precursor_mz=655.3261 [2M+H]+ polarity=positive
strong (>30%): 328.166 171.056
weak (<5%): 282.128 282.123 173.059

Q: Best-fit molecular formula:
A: C18H21N3O3
Q: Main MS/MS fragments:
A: 328.166 C18H22N3O3+; 282.123 C16H16N3O2+; 171.056 C10H7N2O+
Q: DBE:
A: 10
Q: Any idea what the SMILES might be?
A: CCOC(=O)C1CCCN(C(=O)c2ccc(-n3cccn3)cc2)C1
Q: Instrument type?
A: Bruker timsTOF Pro 2
Q: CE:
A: stepped 20/40/60 eV
Q: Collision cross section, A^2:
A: 253.9
